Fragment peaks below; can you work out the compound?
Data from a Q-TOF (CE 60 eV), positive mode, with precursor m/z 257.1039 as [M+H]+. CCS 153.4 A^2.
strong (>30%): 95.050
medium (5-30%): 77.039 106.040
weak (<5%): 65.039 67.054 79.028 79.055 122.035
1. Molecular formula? C13H12N4O2
2. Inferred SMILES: c1cc(CCc2nc(-c3cnccn3)no2)oc1C
